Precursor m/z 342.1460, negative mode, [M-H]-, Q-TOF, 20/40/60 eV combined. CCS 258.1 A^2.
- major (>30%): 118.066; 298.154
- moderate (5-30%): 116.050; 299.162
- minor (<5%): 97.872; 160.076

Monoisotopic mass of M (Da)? 343.1532. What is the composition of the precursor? C18H20N3O4-. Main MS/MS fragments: 298.154 C17H20N3O2-, 118.066 C8H8N-, 116.050 C8H6N-. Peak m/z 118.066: C8H8N-. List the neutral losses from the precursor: CO2 (carbon dioxide) to 298.154. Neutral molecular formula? C18H21N3O4. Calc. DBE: 10. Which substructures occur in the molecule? carboxylic acid, amide, benzene ring. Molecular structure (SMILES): C1C(C(=O)O)c2ccccc2N1C(=O)CCCc1nc(CCC)no1.
